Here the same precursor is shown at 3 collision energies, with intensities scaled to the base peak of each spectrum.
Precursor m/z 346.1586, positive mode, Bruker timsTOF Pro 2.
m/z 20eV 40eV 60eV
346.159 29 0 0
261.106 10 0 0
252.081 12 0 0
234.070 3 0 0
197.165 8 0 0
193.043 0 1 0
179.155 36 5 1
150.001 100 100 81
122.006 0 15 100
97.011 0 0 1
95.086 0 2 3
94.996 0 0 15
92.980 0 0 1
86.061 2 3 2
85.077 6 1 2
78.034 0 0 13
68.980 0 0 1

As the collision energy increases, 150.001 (C7H4NOS+) gives way to 122.006 (C6H4NS+) as the dominant ion.
Q: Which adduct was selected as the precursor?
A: [M+H]+
Q: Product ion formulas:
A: 261.106 C14H17N2OS+; 252.081 C11H14N3O2S+; 179.155 C11H19N2+; 150.001 C7H4NOS+; 122.006 C6H4NS+; 78.034 C5H4N+
Q: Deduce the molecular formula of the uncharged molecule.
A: C18H23N3O2S
Q: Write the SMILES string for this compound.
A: C1N(C(=O)c2cc3[nH]ccc3s2)CCN(C(C)=O)C12CCCCC2
